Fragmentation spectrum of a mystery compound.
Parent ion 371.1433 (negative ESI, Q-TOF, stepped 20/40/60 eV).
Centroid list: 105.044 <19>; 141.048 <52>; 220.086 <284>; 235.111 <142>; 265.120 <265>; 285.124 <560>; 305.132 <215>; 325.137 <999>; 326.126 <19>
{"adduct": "[M+HCOO]-", "neutral_mass": "326.1453", "precursor_ion": "C14H22F3N2O6-", "fragments": "325.137 C13H20F3N2O4-; 305.132 C13H19F2N2O4-; 285.124 C13H18FN2O4-", "neutral_losses": "CH2O2 (formic acid from the adduct) to 325.137", "formula": "C13H21F3N2O4", "rdbe": "3", "groups": "amide, alcohol, tertiary amine, morpholine, trifluoromethyl", "smiles": "O=C(NCC1(O)CCOCC1)C1COCCN1CC(F)(F)F"}
